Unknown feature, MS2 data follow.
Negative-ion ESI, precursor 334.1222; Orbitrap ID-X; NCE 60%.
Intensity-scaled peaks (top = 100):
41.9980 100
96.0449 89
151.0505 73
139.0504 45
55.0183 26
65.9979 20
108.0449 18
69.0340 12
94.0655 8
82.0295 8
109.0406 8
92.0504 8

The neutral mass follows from [M-H]- as 334.1222 + 1.0073 = 335.1295 Da.
31 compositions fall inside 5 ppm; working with C16H21N3O3S (-2.6 ppm; RDBE 8).
Annotated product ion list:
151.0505 C7H7N2O2-, loss of C9H13NOS
139.0504 C6H7N2O2-, loss of C10H13NOS
108.0449 C6H6NO-, loss of C10H14N2O2S
96.0449 C5H6NO-, loss of C11H14N2O2S
41.9980 CNO-, loss of C15H20N2O2S; cyanate
What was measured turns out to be Cc1noc(C)c1C(=O)NCC(c1ccoc1)N1CCSCC1, i.e. C16H21N3O3S.
